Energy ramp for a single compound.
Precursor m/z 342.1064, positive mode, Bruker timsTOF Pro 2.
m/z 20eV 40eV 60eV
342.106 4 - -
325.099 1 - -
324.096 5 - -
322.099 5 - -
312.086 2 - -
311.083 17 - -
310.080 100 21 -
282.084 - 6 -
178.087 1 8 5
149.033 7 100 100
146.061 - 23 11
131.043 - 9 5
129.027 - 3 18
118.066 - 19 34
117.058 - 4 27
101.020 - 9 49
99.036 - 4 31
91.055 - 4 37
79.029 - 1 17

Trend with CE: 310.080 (C14H11F3N3O2+) dominant early, 149.033 (C5H4F3N2+) dominant late.
ADDUCT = [M+H]+
FRAGMENTS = 310.080 C14H11F3N3O2+, 149.033 C5H4F3N2+, 79.029 C4H3N2+
FORMULA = C15H14F3N3O3
SMILES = C(=O)(Cn1ccc(C(F)(F)F)n1)Nc1cc(C(=O)OC)ccc1C
